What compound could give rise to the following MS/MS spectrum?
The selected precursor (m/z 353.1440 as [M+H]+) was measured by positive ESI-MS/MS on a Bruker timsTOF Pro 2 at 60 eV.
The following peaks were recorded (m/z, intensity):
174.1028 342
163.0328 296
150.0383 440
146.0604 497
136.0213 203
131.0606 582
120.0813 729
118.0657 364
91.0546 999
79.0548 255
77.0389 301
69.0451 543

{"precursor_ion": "C19H21N4OS+", "formula": "C19H20N4OS", "rdbe": "12", "groups": "amide, thioether, benzene ring", "smiles": "Cc1cccc(-n2c(C)nnc2SCC(=O)N(C)c2ccccc2)c1"}
